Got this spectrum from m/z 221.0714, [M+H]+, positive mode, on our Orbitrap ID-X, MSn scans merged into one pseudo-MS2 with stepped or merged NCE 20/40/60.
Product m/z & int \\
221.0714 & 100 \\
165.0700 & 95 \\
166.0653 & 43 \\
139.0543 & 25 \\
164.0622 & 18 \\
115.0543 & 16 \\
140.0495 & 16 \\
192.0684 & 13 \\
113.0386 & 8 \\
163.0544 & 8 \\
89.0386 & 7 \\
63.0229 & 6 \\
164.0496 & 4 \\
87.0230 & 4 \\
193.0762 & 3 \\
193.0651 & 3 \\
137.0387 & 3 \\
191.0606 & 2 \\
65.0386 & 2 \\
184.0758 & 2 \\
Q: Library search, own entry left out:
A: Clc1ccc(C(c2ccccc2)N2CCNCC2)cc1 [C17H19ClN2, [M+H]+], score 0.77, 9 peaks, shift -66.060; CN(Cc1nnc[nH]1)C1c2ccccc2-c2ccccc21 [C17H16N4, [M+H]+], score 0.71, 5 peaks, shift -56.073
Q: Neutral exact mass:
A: 220.0637
Q: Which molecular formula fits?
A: C14H8N2O
Q: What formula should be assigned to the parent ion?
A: C14H9N2O+
Q: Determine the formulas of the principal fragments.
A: 193.0762 C13H9N2+, 192.0684 C13H8N2+, 89.0386 C7H5+, 87.0230 C7H3+
Q: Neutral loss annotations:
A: CO (carbon monoxide) to 193.0762
Q: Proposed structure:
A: O=C1c2ccccc2-c2n[nH]c3cccc1c23
Q: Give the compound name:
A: pyrazolanthrone
